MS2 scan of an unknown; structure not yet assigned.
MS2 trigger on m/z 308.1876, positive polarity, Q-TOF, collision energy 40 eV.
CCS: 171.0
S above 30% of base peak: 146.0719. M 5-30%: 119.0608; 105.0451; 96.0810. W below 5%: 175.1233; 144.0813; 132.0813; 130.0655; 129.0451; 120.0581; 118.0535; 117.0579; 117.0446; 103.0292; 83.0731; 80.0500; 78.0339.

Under [M+H]+, neutral M equals 308.1876 - 1.0073 = 307.1803 Da.
10 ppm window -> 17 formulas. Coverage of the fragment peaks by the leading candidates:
C15H22FN5O -1.7 ppm, 98%
C18H21N5 +2.0 ppm, 97%
C17H26ClN3 -3.9 ppm, 97%
C15H25N5S -8.9 ppm, 97%
Equal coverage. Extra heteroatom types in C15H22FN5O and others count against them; C18H21N5 stands (+2.0 ppm, RDBE 11).
Working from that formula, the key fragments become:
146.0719 C8H8N3+, loss of C10H14N2
132.0813 C9H10N+, loss of C9H12N4
119.0608 C7H7N2+, loss of C11H15N3
105.0451 C6H5N2+, loss of C12H17N3
96.0810 C6H10N+, loss of C12H12N4
Our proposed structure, CN(CC1CCN(C)C1c1cccnc1)c1ncccc1C#N, matches the formula C18H21N5.
